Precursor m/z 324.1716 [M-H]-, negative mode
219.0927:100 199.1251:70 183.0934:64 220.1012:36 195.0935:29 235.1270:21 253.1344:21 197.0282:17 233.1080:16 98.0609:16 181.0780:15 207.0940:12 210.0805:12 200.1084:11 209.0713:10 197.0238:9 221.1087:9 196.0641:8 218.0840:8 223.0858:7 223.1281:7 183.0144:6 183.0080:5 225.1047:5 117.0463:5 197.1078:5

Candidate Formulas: C19H23N3O2 (-0.5 ppm), C9H21F2N9O2 (+0.8 ppm), C17H28NO3P (-5.5 ppm), C12H28FN5S2 (+5.7 ppm); 27 CHNOPSFCl formulas within 10 ppm
Formula: C19H23N3O2
Fragments: 253.1344 C16H17N2O-, 235.1270 C16H15N2-, 233.1080 C16H13N2-, 220.1012 C15H12N2-, 219.0927 C15H11N2-, 199.1251 C13H15N2-, 195.0935 C13H11N2-, 183.0934 C12H11N2-
Groups: amide; benzene ring; pyridine
Smiles: CC(=O)N1CC(C(=O)Nc2c(C(C)C)c(C)nc3ccccc23)C1
Instrument: Bruker timsTOF Pro 2
Collision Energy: 60 eV
Ccs: 193.4
